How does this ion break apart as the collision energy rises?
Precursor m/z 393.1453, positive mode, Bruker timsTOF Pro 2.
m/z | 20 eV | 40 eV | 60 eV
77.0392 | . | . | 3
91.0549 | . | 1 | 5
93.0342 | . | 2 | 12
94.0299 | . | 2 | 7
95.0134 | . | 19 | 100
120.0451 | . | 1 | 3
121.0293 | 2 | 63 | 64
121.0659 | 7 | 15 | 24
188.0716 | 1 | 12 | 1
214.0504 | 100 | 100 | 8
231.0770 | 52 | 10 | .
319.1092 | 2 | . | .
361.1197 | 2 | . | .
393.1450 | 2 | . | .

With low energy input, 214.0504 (C12H8NO3+) is the prominent product ion; with high energy input, 95.0134 (C5H3O2+) is.
- Which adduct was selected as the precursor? [M+H]+
- MolecularFormula: C22H20N2O5
- Deduced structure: COC(=O)CC(NC(=O)c1ccc(NC(=O)c2ccco2)cc1)c1ccccc1
